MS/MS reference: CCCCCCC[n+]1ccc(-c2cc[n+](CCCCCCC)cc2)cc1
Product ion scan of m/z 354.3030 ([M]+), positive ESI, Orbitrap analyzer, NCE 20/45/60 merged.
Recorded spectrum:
{"moz": [57.0696, 157.0758, 255.1856, 354.3024],
 "ab": [16, 74, 100, 79],
 "ann": ["C4H9+", "C10H9N2+", "C17H23N2+", "C24H38N2+"]}
